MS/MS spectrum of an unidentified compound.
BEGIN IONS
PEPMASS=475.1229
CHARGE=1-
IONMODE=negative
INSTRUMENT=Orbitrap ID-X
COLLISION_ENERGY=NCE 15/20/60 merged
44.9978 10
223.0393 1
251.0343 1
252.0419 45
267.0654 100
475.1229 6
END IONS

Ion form [M+HCOO]-; neutral M computed as 475.1229 - 44.9982 = 430.1247.
My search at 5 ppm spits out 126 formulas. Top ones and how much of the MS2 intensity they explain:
C17H16F2N10S -0.3 ppm, 100%
C19H14N10O3 -0.8 ppm, 100%
C22H22O9 -3.9 ppm, 100%
Tie-break: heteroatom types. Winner C22H22O9 (-3.9 ppm, RDBE 12); runner-up C19H14N10O3 needs more element kinds.
Interpretation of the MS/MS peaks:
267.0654 C16H11O4-, loss of C7H12O7
252.0419 C15H8O4-, loss of C8H15O7
44.9978 CHO2-, loss of C22H22O9
Bond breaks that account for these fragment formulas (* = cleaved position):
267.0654 *Oc1ccc2c(=O)c(-c3ccc(OC)cc3)coc2c1
252.0419 *Oc1ccc(-c2coc3cc(O*)ccc3c2=O)cc1
Biosynthesis-based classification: Shikimates and Phenylpropanoids > Isoflavonoids > Isoflavones
Q: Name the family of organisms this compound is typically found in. Fabaceae
It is Ononin, C22H22O9; SMILES string o1cc(-c2ccc(OC)cc2)c(=O)c2ccc(OC3OC(CO)C(O)C(O)C3O)cc12.
